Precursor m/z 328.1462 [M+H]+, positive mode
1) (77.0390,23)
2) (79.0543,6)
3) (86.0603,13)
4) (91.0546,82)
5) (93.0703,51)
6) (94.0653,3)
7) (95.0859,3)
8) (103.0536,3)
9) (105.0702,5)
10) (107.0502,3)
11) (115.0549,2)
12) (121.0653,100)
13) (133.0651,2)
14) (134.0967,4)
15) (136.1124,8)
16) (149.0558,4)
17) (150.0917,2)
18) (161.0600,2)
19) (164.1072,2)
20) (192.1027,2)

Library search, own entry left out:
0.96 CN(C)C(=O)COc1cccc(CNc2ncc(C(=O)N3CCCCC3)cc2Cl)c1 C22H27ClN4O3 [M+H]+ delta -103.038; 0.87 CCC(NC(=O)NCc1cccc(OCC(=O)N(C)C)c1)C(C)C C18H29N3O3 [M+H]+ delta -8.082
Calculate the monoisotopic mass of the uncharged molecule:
327.1383
Candidate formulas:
C13H21F4N3S (-0.9 ppm), C18H18FN3O2 (+1.9 ppm), C10H22FN5O4S (+3.9 ppm), C13H18F5N3O (+5.9 ppm), C11H23FN3O5P (+9.1 ppm); 42 CHNOPSFCl formulas within 10 ppm
Molecular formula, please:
C18H18FN3O2
Double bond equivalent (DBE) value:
11
Substructures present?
amide, aniline nitrogen, nitrile, benzene ring, aryl fluoride
Best-matching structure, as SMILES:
CN(C)C(=O)COc1cccc(CNc2cccc(F)c2C#N)c1
Which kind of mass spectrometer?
Bruker timsTOF Pro 2
Collision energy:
40 eV
CCS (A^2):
171.8
